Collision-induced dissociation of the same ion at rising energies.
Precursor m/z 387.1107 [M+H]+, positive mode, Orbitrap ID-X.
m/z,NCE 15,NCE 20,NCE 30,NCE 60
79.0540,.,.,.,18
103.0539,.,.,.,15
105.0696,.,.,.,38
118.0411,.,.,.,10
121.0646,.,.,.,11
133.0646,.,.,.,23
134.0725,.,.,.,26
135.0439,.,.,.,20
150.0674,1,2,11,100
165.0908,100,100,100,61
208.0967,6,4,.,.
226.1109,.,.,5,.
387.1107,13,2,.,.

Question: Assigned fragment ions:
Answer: 165.0908 C10H13O2+; 135.0439 C8H7O2+; 133.0646 C9H9O+; 121.0646 C8H9O+; 105.0696 C8H9+; 103.0539 C8H7+; 79.0540 C6H7+
Question: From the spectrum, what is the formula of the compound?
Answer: C20H19ClN2O4
Question: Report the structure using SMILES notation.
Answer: COc1ccc(CCNC(=O)c2cc(-c3ccccc3Cl)on2)cc1OC
